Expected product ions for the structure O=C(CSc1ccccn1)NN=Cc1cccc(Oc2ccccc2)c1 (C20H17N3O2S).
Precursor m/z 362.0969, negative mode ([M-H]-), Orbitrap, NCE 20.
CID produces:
* 110.006 , 10
* 167.028 , 15
* 288.114 , 100
* 362.097 , 14
